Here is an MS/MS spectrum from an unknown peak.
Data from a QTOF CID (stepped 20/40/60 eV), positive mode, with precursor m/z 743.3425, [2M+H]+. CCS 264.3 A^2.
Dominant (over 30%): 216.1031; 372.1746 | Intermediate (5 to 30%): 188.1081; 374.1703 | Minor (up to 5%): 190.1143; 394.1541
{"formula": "C20H25N3O2S", "smiles": "CC(C)(C)c1cnc(NC(=O)C(c2ccccc2)N2CCCCC2=O)s1"}
